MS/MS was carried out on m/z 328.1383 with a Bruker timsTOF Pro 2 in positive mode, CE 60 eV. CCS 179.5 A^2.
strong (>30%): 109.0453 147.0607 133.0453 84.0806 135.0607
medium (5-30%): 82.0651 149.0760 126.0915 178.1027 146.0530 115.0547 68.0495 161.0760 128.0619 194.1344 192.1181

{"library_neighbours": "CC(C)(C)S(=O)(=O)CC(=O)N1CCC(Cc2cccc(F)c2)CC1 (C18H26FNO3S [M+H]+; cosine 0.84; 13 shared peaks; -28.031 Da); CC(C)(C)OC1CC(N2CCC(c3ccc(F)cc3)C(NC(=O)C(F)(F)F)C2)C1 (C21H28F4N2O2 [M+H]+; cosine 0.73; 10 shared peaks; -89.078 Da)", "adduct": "[M+H]+", "formula": "C16H22FNO3S", "fragments": "147.0607 C10H8F+, 133.0453 C9H6F+, 109.0453 C7H6F+", "diagnostic_ions": "109.0453 = fluorobenzyl; 84.0806 = tetrahydropyridinium (piperidine type)", "rdbe": "6", "groups": "amide, sulfone, benzene ring, piperidine, aryl fluoride", "smiles": "C(=O)(CS(=O)(=O)CC)N1CCC(Cc2cccc(F)c2)CC1"}
